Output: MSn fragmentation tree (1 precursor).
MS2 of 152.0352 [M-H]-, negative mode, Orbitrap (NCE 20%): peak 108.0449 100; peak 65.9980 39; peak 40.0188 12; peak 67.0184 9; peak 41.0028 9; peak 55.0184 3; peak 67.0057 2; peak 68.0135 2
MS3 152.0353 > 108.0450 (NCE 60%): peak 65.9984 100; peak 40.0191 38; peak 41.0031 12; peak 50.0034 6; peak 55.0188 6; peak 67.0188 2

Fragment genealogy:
C7H6NO3- -(CO2)-> C6H6NO-
What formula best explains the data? C7H7NO3. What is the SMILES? O=C(O)c1cnoc1C1CC1. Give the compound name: 5-Cyclopropylisoxazole-4-carboxylic acid.
